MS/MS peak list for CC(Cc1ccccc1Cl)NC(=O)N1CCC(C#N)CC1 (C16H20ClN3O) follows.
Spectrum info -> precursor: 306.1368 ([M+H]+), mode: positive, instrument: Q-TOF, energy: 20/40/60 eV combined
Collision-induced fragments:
strong (>30%): 94.0652 111.0921 125.0157 137.0715 306.1372
medium (5-30%): 67.0543 154.0982
